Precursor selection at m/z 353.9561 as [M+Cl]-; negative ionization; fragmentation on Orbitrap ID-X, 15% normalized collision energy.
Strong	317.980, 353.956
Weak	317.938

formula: C11H14BrNO3S
rdbe: 5
smiles: O=C(NCC1(O)CCOCC1)c1cc(Br)cs1
